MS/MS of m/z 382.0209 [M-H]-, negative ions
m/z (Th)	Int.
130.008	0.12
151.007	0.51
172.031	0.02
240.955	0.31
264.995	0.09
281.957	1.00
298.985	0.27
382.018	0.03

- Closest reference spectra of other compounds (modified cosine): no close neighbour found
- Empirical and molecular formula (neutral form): C14H14ClN5O2S2
- Top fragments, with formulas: 298.985 C10H8ClN4OS2-; 281.957 C10H5ClN3OS2-
- Functional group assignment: amide, imide, aniline nitrogen, urea, thioether, benzene ring, aryl chloride
- Resolved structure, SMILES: C=CCNC(=O)NC(=O)CSc1nnc(Nc2ccccc2Cl)s1
- Instrument: Bruker timsTOF Pro 2
- Collision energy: 20 eV
- CCS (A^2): 193.5
